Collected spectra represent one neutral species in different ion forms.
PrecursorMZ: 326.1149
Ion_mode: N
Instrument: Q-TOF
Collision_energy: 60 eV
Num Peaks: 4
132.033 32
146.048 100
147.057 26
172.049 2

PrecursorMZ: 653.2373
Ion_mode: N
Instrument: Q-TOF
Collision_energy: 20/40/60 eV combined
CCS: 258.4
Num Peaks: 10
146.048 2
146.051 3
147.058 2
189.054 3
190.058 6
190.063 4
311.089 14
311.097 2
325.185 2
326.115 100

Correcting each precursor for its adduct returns 327.1222 from 326.1149 as [M-H]-, 327.1223 from 653.2373 as [2M-H]-.
formula: C17H17N3O4
fragments: from the [2M-H]- precursor, 326.115 C17H16N3O4-; 190.063 C9H8N3O2-
name: N-[(3-hydroxy-4-methoxyphenyl)methyl]-1-methyl-2-oxo-2,3-dihydro-1H-1,3-benzodiazole-5-carboxamide
smiles: COc1ccc(CNC(=O)c2ccc3c(c2)[nH]c(=O)n3C)cc1O
